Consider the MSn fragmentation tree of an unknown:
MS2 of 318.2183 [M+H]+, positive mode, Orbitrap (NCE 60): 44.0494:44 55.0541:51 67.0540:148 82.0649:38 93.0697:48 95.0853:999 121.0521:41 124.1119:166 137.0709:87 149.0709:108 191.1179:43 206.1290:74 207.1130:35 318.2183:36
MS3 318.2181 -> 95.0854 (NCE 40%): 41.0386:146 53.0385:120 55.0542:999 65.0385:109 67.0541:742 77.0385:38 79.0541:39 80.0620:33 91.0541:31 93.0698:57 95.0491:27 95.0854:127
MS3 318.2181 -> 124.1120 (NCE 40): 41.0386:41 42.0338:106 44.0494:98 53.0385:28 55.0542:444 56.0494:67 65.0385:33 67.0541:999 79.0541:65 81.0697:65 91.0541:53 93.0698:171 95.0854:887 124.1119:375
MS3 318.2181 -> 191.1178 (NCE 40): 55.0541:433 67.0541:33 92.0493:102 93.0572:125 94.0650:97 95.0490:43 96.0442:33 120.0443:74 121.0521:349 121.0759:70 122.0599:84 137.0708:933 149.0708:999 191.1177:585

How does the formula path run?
C18H28N3O2+ -(C11H17N3O2)-> C7H11+
C18H28N3O2+ -(C10H14N2O2)-> C8H14N+
C18H28N3O2+ -(C7H13NO)-> C11H15N2O+
1. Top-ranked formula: C18H27N3O2
2. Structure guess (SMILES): O=c1ccc(C2CC2)nn1CC1CN(CC2(O)CCCCC2)C1
